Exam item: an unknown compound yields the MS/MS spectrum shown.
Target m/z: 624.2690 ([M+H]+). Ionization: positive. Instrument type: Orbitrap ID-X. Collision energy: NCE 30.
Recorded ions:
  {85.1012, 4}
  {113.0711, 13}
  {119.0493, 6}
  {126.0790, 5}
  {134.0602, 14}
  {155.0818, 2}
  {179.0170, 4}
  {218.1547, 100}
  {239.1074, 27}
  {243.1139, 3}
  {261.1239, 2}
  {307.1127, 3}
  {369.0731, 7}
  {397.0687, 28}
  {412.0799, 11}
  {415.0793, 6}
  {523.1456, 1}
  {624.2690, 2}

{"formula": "C32H41N5O4S2", "smiles": "COc1cc(C)c(Sc2cnc(NC(=O)c3ccc(CNC(C)C(C)(C)C)cc3)s2)cc1C(=O)N1CCN(C(C)=O)CC1"}
